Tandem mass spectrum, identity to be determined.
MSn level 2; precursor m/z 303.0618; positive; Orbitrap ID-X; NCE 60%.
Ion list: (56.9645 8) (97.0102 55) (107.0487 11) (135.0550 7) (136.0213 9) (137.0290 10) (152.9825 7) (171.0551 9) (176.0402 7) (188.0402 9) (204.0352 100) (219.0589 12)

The [M+H]+ assignment implies a neutral mass of 303.0618 - 1.0073 = 302.0545 Da.
Accurate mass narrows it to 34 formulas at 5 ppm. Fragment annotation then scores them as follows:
C15H14N2OS2 -0.8 ppm, 97%
C9H13F3N2O4S -1.0 ppm, 90%
C12H12F2N2O3S +2.8 ppm, 94%
C12H15FN2O2S2 -4.6 ppm, 93%
Scoring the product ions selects C15H14N2OS2 (mass error -0.8 ppm, RDBE 10).
Main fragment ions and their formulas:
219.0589 C11H11N2OS+, loss of C4H4S
204.0352 C10H8N2OS+, loss of C5H7S
188.0402 C10H8N2S+, loss of C5H7OS
176.0402 C9H8N2S+, loss of C6H7OS
107.0487 C7H7O+, loss of C8H8N2S2
97.0102 C5H5S+, loss of C10H10N2OS
Fragment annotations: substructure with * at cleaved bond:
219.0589 *Cc1csc(Nc2ccccc2OC)n1
204.0352 *c1csc(Nc2ccccc2OC)n1
188.0402 *Cc1csc(Nc2ccccc2*)n1
176.0402 *c1csc(Nc2ccccc2*)n1
Pretty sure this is COc1ccccc1Nc1nc(Cc2ccsc2)cs1 - formula checks out as C15H14N2OS2.
